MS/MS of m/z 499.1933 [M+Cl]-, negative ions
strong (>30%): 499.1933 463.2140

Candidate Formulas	C25H34ClFN2O3 (-0.6 ppm), C20H37ClN4O4S (+3.2 ppm), C21H36O11 (-4.0 ppm), C22H41Cl2F3S (-4.1 ppm); 92 CHNOPSFCl formulas within 5 ppm
Formula	C21H36O11
Rdbe	4
Class	Carbohydrates and carbohydrate conjugates
Smiles	CC12CCC(C(OC3OC(COC4OCC(O)(CO)C4O)C(O)C(O)C3O)C1)C(C)(C)O2
Instrument	Orbitrap ID-X
Collision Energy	20% (normalized)
